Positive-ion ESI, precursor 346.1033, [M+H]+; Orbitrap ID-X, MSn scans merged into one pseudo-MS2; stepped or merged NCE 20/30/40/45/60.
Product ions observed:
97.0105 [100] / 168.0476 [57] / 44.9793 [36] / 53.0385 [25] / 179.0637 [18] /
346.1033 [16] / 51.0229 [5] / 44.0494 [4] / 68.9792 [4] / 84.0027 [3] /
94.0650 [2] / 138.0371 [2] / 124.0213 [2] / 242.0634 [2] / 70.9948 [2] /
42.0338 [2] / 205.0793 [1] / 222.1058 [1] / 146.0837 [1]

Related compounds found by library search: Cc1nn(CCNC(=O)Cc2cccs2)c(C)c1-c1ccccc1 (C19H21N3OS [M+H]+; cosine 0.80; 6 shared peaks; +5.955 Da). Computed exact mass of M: 345.0970. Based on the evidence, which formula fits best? C17H19N3OS2. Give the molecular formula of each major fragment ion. 179.0637 C9H11N2S+; 168.0476 C8H10NOS+; 97.0105 C5H5S+. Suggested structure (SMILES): Cc1nn(CCNC(=O)Cc2ccsc2)c(C)c1-c1cccs1.
